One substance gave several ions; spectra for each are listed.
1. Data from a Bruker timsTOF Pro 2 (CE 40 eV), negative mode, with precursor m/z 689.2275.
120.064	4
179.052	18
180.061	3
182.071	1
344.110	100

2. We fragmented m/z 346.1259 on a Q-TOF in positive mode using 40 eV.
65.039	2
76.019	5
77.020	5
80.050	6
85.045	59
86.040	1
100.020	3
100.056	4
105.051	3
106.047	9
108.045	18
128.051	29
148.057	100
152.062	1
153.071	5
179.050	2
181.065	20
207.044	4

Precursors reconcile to 345.1174 from 689.2275 as [2M-H]-; 345.1186 from 346.1259 as [M+H]+.
formula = C19H17F2NO3
fragments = from the [2M-H]- precursor, 344.110 C19H16F2NO3-; 120.064 C5H8F2N-
smiles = O=C(O)c1ccccc1-c1ccccc1C(=O)N1CCCC(F)(F)C1
